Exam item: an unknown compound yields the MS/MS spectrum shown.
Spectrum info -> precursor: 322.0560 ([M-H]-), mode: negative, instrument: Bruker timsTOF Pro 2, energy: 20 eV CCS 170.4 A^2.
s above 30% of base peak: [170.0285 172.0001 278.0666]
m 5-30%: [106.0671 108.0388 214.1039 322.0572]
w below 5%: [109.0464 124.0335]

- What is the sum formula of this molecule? C15H14FNO4S
- Tentative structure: Cc1cc(F)c(S(=O)(=O)N(C)c2ccccc2)cc1C(=O)O
